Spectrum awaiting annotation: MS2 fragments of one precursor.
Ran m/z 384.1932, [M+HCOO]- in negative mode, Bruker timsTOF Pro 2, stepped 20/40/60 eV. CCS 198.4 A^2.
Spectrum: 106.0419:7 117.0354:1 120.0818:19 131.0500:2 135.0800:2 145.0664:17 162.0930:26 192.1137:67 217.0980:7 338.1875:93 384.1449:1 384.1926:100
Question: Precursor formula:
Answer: C21H26N3O4-
Question: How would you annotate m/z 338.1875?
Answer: C20H24N3O2-
Question: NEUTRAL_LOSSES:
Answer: CH2O2 (formic acid from the adduct) to 338.1875
Question: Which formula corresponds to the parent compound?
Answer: C20H25N3O2
Question: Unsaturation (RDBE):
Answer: 10
Question: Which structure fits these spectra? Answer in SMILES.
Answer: CC(C)(CNC(=O)NCC1CCOc2ccccc21)c1ccncc1
